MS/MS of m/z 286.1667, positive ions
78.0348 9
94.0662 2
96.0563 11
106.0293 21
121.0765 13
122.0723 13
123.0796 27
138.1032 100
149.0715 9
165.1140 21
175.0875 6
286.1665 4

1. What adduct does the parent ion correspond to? [M+H]+
2. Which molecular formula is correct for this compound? C15H19N5O
3. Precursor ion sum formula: C15H20N5O+
4. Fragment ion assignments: 165.1140 C8H13N4+, 149.0715 C8H9N2O+, 138.1032 C7H12N3+, 122.0723 C6H8N3+, 121.0765 C7H9N2+, 106.0293 C6H4NO+, 96.0563 C4H6N3+, 78.0348 C5H4N+
5. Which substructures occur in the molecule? amide; pyridine
6. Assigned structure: n1nc(C(C)C)n2c1C(C)N(C(=O)c1ccncc1)CC2
7. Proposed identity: 4-[8-methyl-3-(propan-2-yl)-5H,6H,7H,8H-[1,2,4]triazolo[4,3-a]pyrazine-7-carbonyl]pyridine
8. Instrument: Bruker timsTOF Pro 2
9. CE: 40 eV
10. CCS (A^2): 171.7
